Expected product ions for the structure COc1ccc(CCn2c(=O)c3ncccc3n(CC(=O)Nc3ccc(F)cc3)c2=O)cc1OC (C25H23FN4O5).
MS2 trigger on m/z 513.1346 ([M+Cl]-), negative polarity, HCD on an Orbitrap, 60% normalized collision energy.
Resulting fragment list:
Intermediate (5 to 30%): 110.040,133.040,146.035,148.051,176.046,201.017,202.025,215.033,216.040,366.109 | Dominant (over 30%): 162.030,326.113
